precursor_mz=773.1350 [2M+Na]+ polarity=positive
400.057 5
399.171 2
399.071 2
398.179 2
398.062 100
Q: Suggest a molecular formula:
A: C14H18FN3O4S2
Q: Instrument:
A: Bruker timsTOF Pro 2
Q: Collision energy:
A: 20/40/60 eV combined
Q: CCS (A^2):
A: 275.8
